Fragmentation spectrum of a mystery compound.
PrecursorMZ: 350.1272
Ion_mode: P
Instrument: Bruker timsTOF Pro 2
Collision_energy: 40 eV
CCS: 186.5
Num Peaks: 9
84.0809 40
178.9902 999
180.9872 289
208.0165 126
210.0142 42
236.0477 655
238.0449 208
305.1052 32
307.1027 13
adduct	[M+H]+
formula	C17H20ClN3O3
groups	amide, tertiary amine, benzene ring, pyrrolidine, furan, aryl chloride
smiles	NC(=O)C1CCCN1CCCNC(=O)c1cc2cc(Cl)ccc2o1
name	1-{3-[(5-chloro-1-benzofuran-2-yl)formamido]propyl}pyrrolidine-2-carboxamide
